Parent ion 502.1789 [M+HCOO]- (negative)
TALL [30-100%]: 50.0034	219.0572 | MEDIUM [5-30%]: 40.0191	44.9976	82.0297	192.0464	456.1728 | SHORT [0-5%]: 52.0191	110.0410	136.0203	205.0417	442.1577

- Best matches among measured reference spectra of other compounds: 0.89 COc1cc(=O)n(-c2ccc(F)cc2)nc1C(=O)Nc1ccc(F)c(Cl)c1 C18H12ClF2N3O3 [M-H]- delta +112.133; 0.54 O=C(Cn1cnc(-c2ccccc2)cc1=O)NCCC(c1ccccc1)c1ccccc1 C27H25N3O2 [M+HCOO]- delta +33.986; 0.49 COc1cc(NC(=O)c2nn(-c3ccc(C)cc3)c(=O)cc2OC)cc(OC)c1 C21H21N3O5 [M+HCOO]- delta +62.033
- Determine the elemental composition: C27H24FN3O3
- Which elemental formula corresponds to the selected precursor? C28H25FN3O5-
- Key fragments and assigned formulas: 219.0572 C11H8FN2O2-; 50.0034 C3N-; 40.0191 C2H2N-
- Which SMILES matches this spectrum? COc1cc(=O)n(-c2ccc(F)cc2)nc1C(=O)NCCC(c1ccccc1)c1ccccc1
- Which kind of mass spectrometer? Orbitrap ID-X, MSn scans merged into one pseudo-MS2
- Energy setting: stepped or merged NCE 15/20/40/60
